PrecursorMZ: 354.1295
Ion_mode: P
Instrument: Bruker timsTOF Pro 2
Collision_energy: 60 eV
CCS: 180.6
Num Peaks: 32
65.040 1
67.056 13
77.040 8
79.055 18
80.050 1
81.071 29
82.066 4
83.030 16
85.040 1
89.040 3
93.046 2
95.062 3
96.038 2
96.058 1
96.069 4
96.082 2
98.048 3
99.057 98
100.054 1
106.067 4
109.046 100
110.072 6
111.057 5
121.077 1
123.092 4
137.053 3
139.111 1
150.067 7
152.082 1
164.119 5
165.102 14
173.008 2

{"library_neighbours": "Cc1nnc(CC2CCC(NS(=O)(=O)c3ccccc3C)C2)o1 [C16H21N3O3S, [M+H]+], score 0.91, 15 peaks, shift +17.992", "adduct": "[M+H]+", "formula": "C16H20FN3O3S", "smiles": "Cc1nnc(CC2CCC(NS(=O)(=O)c3ccc(C)c(F)c3)C2)o1"}
